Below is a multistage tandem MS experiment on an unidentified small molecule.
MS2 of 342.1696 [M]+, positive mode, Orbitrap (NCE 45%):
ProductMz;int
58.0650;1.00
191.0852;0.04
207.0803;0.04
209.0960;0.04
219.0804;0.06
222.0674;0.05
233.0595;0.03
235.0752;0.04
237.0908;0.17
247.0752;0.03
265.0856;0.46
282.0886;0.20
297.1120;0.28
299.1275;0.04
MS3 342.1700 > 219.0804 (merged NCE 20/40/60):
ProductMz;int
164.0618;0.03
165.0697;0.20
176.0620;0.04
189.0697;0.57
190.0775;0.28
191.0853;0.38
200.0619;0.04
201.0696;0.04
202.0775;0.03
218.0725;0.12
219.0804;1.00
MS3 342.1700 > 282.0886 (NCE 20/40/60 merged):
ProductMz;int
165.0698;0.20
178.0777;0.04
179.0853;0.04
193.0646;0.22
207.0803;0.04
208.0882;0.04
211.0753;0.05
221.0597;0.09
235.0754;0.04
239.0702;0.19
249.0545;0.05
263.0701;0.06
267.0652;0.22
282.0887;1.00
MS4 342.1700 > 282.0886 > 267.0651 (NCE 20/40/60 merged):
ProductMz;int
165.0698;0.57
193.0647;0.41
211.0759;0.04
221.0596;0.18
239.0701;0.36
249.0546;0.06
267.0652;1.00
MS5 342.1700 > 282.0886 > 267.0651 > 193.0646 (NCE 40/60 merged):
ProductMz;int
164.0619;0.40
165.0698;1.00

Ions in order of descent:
C20H24NO4+ -(C4H13NO3)-> C16H11O+
C20H24NO4+ -(C3H10N)-> C17H14O4+ -(CH3)-> C16H11O4+ -(C2H2O3)-> C14H9O+
FORMULA	C20H24NO4+
SMILES	COc1ccc2c(c1O)-c1c(O)c(OC)cc3c1C(C2)[N+](C)(C)CC3
NAME	Magnoflorine
REPORTED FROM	Thalictrum minus, Phellodendron amurense and others
